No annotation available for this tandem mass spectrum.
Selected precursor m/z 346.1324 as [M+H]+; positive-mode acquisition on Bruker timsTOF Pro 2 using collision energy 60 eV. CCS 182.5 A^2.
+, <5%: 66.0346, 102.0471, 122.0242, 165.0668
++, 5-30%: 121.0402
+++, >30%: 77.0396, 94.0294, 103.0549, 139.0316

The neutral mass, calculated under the [M+H]+ assumption, is 346.1324 - 1.0073 = 345.1251 Da.
Of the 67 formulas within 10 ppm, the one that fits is C18H20ClN3O2 (+2.1 ppm, RDBE 10).
Fragment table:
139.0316 C8H8Cl+, loss of C10H13N3O2
121.0402 C6H5N2O+, loss of C12H16ClNO
103.0549 C8H7+, loss of C10H14ClN3O2
94.0294 C5H4NO+, loss of C13H17ClN2O
77.0396 C6H5+, loss of C12H16ClN3O2; phenyl
Each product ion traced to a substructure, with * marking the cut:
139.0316 *C(C)c1ccc(Cl)cc1
103.0549 *c1ccc(C(*)C)cc1
94.0294 *c1cccc(=O)[nH]1
77.0396 *c1ccc(*)cc1
Formula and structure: C18H20ClN3O2; CC(c1ccc(Cl)cc1)N1CCN(C(=O)c2cccc(=O)[nH]2)CC1
